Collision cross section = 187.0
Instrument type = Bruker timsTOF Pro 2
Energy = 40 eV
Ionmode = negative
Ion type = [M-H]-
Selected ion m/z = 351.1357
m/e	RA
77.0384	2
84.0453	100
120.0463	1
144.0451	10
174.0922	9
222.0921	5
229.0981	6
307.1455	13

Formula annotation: C20H20N2O4. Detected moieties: carboxylic acid; amide; lactam; benzene ring. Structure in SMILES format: O=C(NCc1cccc(CN2CCCC2=O)c1)c1cccc(C(=O)O)c1.
